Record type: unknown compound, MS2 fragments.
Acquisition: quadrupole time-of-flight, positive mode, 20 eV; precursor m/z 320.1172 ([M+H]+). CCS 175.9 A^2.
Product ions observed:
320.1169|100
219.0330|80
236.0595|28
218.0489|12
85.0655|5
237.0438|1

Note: [M+H]+ assumed; M = 320.1172 - 1.0073 = 319.1099 Da.
Within 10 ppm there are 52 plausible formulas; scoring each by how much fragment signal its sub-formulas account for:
C14H17N5O2S -1.2 ppm, 100%
C15H23Cl2NO2 -2.1 ppm, 100%
C11H15F2N5O4 +2.2 ppm, 100%
C16H18ClN3O2 +3.7 ppm, 100%
On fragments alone C16H18ClN3O2 and C14H17N5O2S are a draw. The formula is C16H18ClN3O2 (+3.7 ppm, RDBE 9).
Observed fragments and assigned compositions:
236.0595 C11H11ClN3O+, loss of C5H8O
219.0330 C11H8ClN2O+, loss of C5H11NO
218.0489 C11H9ClN3+, loss of C5H10O2
85.0655 C5H9O+, loss of C11H10ClN3O
Each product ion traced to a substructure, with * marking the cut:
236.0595 *NC(=O)c1nn(-c2ccccc2Cl)cc1C
219.0330 *C(=O)c1nn(-c2ccccc2Cl)cc1C
85.0655 *C1(C)CCOC1
Formula C16H18ClN3O2 - structure Cc1cn(-c2ccccc2Cl)nc1C(=O)NC1(C)CCOC1.
